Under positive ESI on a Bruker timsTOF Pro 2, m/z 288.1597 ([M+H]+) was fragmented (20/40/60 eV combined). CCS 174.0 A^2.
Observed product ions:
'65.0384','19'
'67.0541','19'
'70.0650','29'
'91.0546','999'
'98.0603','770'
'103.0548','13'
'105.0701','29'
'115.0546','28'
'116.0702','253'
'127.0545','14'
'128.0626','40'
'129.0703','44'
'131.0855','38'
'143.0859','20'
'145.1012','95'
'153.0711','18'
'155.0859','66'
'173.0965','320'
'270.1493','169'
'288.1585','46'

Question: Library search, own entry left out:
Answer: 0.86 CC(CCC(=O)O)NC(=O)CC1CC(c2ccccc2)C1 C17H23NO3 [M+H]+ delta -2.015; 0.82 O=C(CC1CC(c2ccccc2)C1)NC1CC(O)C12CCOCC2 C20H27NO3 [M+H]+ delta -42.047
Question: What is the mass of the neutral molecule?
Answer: 287.1521
Question: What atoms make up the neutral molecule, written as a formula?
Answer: C17H21NO3
Question: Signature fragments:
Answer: 91.0546 = benzyl/tropylium
Question: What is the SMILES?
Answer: O=C(CC1CC(c2ccccc2)C1)NC1CC(C(=O)O)C1
